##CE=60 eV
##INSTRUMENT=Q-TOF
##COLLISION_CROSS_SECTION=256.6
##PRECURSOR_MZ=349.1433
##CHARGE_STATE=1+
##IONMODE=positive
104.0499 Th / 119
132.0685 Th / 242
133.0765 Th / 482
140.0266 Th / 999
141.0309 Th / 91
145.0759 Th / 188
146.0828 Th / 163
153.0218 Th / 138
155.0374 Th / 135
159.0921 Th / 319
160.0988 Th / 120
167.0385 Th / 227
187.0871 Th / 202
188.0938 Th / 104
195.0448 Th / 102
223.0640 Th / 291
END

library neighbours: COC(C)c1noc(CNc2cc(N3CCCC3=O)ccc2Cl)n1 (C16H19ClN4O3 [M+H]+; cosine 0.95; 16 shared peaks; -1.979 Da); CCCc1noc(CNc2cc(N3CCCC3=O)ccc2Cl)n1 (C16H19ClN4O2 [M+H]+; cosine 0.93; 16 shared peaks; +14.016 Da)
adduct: [M+H]+
formula: C17H21ClN4O2
precursor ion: C17H22ClN4O2+
fragments: 159.0921 C10H11N2+; 140.0266 C7H7ClN+; 133.0765 C8H9N2+
groups: lactam, aniline nitrogen, benzene ring, aryl chloride
smiles: c1cc(N2CCCC2=O)cc(NCc2noc(CCCC)n2)c1Cl
